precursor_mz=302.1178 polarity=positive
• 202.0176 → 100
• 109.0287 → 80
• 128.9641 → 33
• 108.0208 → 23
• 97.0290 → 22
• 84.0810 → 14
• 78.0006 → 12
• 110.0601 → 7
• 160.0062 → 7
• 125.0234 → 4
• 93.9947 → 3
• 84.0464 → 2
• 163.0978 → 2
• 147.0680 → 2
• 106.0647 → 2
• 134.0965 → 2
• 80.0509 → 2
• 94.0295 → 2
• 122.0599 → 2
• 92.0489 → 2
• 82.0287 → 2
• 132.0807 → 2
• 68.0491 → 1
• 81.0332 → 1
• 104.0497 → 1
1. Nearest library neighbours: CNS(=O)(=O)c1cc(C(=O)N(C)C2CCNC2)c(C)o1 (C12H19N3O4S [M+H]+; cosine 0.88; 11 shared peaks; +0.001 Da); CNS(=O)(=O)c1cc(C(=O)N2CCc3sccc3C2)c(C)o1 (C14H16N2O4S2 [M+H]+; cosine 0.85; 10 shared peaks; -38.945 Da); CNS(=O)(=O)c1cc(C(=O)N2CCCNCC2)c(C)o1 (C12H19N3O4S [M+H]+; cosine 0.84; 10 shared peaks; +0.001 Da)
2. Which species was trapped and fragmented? [M+H]+
3. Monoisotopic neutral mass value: 301.1096
4. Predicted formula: C12H19N3O4S
5. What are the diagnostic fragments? 84.0810 = tetrahydropyridinium (piperidine type)
6. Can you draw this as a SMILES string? CNS(=O)(=O)c1cc(C(=O)N2CCCC(N)C2)c(C)o1
7. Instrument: Bruker timsTOF Pro 2
8. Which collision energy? 60 eV
9. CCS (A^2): 178.4
